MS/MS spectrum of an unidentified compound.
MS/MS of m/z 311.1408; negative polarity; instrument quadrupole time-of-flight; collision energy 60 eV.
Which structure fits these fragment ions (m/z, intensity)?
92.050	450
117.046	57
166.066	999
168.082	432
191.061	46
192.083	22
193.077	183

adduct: [M-H]-
neutral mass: 312.1474
precursor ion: C18H19N2O3-
fragments: 193.077 C13H9N2-; 191.061 C13H7N2-; 168.082 C12H10N-; 166.066 C12H8N-; 117.046 C7H5N2-; 92.050 C6H6N-
formula: C18H20N2O3
rdbe: 10
smiles: O=C(NCC1(O)CCOC1)c1ccccc1Nc1ccccc1
